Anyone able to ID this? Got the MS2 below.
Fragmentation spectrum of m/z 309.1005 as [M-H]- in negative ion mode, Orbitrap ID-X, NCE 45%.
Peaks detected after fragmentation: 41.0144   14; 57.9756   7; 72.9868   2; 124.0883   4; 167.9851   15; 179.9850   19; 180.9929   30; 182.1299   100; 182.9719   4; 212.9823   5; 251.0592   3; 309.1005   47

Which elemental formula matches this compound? C11H17F3N4OS. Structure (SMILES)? CC1(C)CN(CCNc2nc(C(F)(F)F)ns2)CCO1.
